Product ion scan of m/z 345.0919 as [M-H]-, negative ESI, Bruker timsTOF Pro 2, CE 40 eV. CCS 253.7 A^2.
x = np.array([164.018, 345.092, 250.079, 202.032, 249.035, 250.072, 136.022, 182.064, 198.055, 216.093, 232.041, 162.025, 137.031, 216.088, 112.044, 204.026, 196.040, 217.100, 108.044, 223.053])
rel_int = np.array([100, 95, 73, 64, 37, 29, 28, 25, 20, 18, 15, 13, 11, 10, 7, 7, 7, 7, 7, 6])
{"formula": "C17H18N2O4S", "smiles": "O=C(Nc1sc2c(c1C(=O)N1CCC(O)C1)CCC2)c1ccco1"}
